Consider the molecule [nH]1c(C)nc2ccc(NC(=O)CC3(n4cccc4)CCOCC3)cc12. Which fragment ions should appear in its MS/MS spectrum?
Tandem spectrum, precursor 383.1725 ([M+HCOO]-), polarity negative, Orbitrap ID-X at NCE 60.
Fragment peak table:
146.0717 100 C8H8N3-
337.1668 57 C19H21N4O2-
145.0638 41 C8H7N3-
240.1138 26 C14H14N3O-
66.0343 22 C4H4N-
270.1244 20 C15H16N3O2-
131.0481 11 C7H5N3-
172.0510 10 C9H6N3O-
146.0239 9
147.0275 9
